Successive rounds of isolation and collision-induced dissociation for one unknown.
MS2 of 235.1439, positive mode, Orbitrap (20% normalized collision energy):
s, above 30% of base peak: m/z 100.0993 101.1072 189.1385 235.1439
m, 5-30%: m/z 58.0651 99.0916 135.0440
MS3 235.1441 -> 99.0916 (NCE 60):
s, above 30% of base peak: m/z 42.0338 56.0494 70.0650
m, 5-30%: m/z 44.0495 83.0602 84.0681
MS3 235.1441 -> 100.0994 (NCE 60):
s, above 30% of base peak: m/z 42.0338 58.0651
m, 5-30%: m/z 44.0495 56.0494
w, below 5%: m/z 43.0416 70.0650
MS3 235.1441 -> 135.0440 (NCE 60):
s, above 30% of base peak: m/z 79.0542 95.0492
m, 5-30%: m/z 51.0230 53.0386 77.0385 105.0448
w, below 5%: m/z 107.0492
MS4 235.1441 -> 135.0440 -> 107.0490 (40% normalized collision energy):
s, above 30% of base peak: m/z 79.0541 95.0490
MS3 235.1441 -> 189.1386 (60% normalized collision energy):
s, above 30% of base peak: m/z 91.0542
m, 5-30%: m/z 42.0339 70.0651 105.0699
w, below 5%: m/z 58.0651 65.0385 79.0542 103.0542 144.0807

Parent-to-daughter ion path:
C13H19N2O2+ -(C8H8O2)-> C5H11N2+
C13H19N2O2+ -(C8H7O2)-> C5H12N2+
C13H19N2O2+ -(C5H12N2)-> C8H7O2+ -(CO)-> C7H7O+
C13H19N2O2+ -(CH2O2)-> C12H17N2+
Question: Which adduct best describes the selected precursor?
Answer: [M+H]+
Question: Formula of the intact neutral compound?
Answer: C13H18N2O2
Question: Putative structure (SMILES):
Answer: CN1CCN(C(C(=O)O)c2ccccc2)CC1
